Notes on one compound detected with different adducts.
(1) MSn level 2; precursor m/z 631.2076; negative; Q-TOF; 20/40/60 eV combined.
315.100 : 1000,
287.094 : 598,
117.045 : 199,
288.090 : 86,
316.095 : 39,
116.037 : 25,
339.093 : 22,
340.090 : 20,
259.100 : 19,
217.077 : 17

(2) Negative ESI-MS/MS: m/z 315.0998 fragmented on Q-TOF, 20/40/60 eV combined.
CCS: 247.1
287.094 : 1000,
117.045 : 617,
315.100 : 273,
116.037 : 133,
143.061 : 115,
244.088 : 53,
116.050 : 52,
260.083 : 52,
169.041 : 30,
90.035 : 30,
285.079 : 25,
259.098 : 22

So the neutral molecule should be 316.1074 from 631.2076 as [2M-H]-, 316.1071 from 315.0998 as [M-H]-.
Question: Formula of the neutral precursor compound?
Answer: C17H12N6O
Question: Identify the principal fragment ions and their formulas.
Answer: from the [2M-H]- precursor, 315.100 C17H11N6O-
Question: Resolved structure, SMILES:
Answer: O=C(Nc1cnc2ccccc2c1)c1cccc(-n2cnnn2)c1
